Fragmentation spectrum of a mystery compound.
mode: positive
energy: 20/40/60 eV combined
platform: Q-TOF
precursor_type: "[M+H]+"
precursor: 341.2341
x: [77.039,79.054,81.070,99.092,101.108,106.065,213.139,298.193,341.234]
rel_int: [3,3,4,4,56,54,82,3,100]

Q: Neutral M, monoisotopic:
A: 340.2263
Q: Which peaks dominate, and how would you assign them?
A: 213.139 C14H17N2+; 106.065 C7H8N+; 101.108 C5H13N2+
Q: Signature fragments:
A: 77.039 = phenyl
Q: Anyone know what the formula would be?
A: C20H28N4O
Q: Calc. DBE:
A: 9
Q: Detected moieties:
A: amide, tertiary amine, aniline nitrogen, nitrile, benzene ring, piperazine
Q: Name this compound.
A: 3-({4-[2-(4-methylpiperazin-1-yl)-2-oxoethyl]phenyl}amino)cyclohexane-1-carbonitrile
Q: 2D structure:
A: CN1CCN(C(=O)Cc2ccc(NC3CCCC(C#N)C3)cc2)CC1
